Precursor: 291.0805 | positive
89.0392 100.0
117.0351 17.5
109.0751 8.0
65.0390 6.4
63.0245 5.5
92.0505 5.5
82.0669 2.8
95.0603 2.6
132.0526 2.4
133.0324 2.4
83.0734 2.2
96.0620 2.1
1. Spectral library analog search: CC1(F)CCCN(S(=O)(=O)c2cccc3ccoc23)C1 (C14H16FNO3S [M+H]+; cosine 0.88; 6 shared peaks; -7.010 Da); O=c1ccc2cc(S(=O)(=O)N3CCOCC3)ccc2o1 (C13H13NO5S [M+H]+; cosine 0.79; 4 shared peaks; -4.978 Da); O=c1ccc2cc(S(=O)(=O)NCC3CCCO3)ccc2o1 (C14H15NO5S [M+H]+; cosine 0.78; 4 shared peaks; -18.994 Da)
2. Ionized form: [M+H]+
3. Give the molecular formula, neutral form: C14H14N2O3S
4. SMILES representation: CC1(C)CC1(C#N)NS(=O)(=O)c1cccc2ccoc12
5. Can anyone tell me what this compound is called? N-(1-cyano-2,2-dimethylcyclopropyl)-1-benzofuran-7-sulfonamide
6. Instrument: Bruker timsTOF Pro 2
7. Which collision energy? 60 eV
8. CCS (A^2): 163.6
